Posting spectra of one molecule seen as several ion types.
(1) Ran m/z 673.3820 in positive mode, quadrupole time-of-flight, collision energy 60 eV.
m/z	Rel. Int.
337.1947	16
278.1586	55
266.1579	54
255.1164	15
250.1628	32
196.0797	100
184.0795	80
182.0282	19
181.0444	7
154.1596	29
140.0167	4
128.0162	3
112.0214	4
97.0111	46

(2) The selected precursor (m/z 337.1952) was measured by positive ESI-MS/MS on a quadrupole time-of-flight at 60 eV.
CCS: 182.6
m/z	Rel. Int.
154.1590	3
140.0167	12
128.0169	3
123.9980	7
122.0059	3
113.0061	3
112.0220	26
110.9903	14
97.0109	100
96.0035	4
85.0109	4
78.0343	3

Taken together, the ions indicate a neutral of 336.1874 from 673.3820 as [2M+H]+; 336.1879 from 337.1952 as [M+H]+.
{"formula": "C18H28N2O2S", "fragments": "from the [2M+H]+ precursor, 278.1586 C16H24NOS+, 266.1579 C15H24NOS+, 196.0797 C10H14NOS+, 184.0795 C9H14NOS+, 97.0111 C5H5S+", "smiles": "CC(=O)NCc1ccc(C(=O)N(CC(C)C)C2CCCCC2)s1"}
